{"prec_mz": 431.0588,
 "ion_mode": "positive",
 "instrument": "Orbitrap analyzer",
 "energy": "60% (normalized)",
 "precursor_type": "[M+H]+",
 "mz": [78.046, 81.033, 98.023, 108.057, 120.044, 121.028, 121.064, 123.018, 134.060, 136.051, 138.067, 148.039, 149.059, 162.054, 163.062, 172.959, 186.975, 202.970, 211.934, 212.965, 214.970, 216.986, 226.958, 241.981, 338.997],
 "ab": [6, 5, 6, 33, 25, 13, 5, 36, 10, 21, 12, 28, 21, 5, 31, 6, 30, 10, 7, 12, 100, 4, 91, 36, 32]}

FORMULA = C20H19BrN2O4
SMILES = COc1cc(OC)c(C=NN2C(=O)C3C(C2=O)C2C=CC3C23CC3)cc1Br
